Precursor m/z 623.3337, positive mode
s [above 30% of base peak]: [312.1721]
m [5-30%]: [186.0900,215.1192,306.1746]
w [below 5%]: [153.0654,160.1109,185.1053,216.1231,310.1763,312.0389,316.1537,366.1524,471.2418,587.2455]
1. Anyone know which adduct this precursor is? [2M+H]+
2. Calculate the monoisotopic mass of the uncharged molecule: 311.1634
3. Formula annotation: C18H21N3O2
4. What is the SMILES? CCc1noc(C)c1NC(=O)N1Cc2ccccc2C2(CC2)C1
5. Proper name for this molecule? N-(3-ethyl-5-methyl-1,2-oxazol-4-yl)-2',3'-dihydro-1'H-spiro[cyclopropane-1,4'-isoquinoline]-2'-carboxamide
6. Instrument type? Bruker timsTOF Pro 2
7. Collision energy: 20 eV
8. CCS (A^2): 242.4
